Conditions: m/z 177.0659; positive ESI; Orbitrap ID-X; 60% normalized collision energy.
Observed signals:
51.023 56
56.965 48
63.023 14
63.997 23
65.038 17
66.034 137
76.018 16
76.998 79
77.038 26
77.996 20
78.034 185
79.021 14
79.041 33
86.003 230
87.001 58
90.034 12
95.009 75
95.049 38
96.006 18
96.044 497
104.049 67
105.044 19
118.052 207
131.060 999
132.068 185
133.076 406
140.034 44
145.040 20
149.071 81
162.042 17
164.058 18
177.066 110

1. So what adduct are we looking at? [M+H]+
2. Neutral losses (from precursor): CO (carbon monoxide) to 149.071; CO2 (carbon dioxide) to 133.076; CH2O2 (formic acid (or H2O + CO)) to 131.060
3. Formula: C9H8N2O2
4. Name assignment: 3-METHYLIMIDAZO[1,2-A]PYRIDINE-7-CARBOXYLIC ACID
5. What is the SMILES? Cc1cnc2cc(C(=O)O)ccn12
